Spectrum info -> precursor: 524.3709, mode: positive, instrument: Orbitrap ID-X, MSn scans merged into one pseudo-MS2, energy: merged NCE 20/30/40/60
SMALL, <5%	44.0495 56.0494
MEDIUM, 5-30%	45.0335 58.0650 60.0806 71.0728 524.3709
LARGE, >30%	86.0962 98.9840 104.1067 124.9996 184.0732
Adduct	[M]+
Formula	C26H55NO7P+
Precursor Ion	C26H55NO7P+
Fragments	184.0732 C5H15NO4P+, 124.9996 C2H6O4P+, 104.1067 C5H14NO+, 98.9840 H4O4P+, 86.0962 C5H12N+
Class	Lipids and lipid-like molecules / Glycerophospholipids
Smiles	OP(=O)(OCC[N+](C)(C)C)OCC(O)COC(=O)CCCCCCCCCCCCCCCCC
